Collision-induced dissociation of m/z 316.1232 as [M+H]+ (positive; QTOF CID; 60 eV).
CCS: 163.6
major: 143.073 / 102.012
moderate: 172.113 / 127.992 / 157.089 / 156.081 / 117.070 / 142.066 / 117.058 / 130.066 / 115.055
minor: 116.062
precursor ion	C15H18N5OS+
formula	C15H17N5OS
smiles	CCc1cccc2c(CCNC(=O)Nc3nncs3)c[nH]c12
